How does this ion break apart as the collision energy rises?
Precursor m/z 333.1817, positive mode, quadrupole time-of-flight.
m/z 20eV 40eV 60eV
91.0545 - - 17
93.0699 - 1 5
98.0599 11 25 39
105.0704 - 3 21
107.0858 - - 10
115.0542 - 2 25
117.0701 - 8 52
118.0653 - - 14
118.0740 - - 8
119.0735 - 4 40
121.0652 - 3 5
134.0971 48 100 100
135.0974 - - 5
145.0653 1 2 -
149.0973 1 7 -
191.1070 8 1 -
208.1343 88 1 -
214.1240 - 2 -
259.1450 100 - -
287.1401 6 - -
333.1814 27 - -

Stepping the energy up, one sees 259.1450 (C15H19N2O2+) lose its lead to 134.0971 (C9H12N+).
{"adduct": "[M+H]+", "fragments": "259.1450 C15H19N2O2+, 208.1343 C12H18NO2+, 134.0971 C9H12N+, 117.0701 C9H9+, 115.0542 C9H7+, 105.0704 C8H9+, 98.0599 C5H8NO+, 91.0545 C7H7+", "formula": "C18H24N2O4", "name": "ethyl 3-(4-methylphenyl)-2-{[(2R)-6-oxopiperidin-2-yl]formamido}propanoate", "smiles": "C1(=O)CCCC(C(=O)NC(Cc2ccc(C)cc2)C(=O)OCC)N1"}
